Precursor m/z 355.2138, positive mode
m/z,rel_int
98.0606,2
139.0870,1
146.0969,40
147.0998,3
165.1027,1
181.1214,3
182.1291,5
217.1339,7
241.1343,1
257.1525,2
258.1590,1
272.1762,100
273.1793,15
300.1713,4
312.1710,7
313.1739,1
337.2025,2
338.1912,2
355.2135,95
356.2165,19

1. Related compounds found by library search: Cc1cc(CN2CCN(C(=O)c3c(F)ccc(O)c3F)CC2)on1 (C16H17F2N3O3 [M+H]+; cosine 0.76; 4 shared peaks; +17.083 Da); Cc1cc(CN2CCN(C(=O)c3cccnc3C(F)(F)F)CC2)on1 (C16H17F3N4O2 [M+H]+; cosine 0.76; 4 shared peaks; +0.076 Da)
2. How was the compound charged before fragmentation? [M+H]+
3. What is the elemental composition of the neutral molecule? C20H26N4O2
4. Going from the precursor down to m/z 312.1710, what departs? C2H5N
5. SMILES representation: Cc1cc(CN2CCN(C(=O)C3(c4cccnc4)CCCC3)CC2)no1
6. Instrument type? Bruker timsTOF Pro 2
7. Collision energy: 20 eV
8. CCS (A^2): 181.3
